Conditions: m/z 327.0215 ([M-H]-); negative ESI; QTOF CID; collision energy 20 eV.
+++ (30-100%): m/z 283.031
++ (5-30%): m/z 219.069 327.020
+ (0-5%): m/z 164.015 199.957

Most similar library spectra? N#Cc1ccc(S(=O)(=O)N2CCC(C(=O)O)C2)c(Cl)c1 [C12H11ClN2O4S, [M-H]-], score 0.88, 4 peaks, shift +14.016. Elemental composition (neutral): C13H13ClN2O4S. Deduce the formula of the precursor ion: C13H12ClN2O4S-. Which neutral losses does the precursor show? CO2 (carbon dioxide) to 283.031. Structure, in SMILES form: CC1CN(S(=O)(=O)c2ccc(C#N)c(Cl)c2)CC1C(=O)O.
